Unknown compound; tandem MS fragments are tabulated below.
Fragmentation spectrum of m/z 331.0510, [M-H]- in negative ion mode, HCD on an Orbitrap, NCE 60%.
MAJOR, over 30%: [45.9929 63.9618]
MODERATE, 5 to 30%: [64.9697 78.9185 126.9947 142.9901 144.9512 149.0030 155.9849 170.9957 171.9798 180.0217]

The [M-H]- assignment implies a neutral mass of 331.0510 + 1.0073 = 332.0583 Da.
Taking C13H17ClN2O4S from the 50 candidates at 5 ppm (-4.5 ppm error, RDBE 6).
Explaining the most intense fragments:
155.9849 C6H3ClNO2-, loss of C7H13NO2S
144.9512 C5H2ClOS-, loss of C8H14N2O3
64.9697 HO2S-, loss of C13H15ClN2O2
63.9618 O2S-, loss of C13H16ClN2O2
45.9929 NO2-, loss of C13H16ClNO2S
Identified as CC1CCC(NS(=O)(=O)c2ccc(Cl)c([N+](=O)[O-])c2)CC1 (molecular formula C13H17ClN2O4S).
